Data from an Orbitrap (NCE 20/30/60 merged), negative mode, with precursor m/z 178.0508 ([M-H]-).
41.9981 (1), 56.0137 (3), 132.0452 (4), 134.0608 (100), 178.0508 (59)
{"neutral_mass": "179.0582", "formula": "C9H9NO3", "fragments": "134.0608 C8H8NO-; 132.0452 C8H6NO-", "groups": "carboxylic acid; amide; benzene ring", "name": "Hippuric acid", "smiles": "c1ccccc1C(=O)NCC(=O)O", "main_family": "Hominidae"}
